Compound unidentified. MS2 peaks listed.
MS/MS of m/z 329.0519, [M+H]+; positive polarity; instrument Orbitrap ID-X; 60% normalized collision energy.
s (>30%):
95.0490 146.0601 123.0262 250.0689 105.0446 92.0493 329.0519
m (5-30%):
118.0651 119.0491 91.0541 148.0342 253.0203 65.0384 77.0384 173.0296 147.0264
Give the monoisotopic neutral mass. 328.0437. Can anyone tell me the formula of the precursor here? C17H14ClN2OS+. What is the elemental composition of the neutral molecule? C17H13ClN2OS. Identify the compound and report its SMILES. Cc1ccc(Sc2cnn(-c3ccccc3)c(=O)c2Cl)cc1.
